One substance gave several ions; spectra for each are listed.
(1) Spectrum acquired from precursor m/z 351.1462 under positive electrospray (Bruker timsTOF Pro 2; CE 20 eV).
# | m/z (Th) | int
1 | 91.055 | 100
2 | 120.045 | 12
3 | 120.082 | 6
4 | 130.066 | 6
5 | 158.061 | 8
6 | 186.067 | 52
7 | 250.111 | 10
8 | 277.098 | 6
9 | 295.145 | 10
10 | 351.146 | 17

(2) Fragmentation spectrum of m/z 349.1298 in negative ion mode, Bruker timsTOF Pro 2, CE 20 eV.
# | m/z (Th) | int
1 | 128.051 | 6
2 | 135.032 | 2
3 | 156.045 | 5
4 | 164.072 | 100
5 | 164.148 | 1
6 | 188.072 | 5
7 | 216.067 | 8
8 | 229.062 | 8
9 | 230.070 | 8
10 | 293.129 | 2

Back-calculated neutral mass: 350.1389 from 351.1462 as [M+H]+; 350.1371 from 349.1298 as [M-H]-.
- What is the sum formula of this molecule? C19H18N4O3
- Write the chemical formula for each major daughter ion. from the [M+H]+ precursor, 186.067 C10H8N3O+, 158.061 C10H8NO+, 130.066 C9H8N+, 120.045 C7H6NO+, 91.055 C7H7+
- In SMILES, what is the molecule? c1ccccc1Cn1cc(C(=O)Nc2ccc(C(=O)OCC)cc2)nn1
